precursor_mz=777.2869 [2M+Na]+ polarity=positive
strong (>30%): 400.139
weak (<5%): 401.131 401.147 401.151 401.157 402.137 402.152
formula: C20H19N5O3
instrument: Bruker timsTOF Pro 2
collision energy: 20 eV
ccs: 274.0
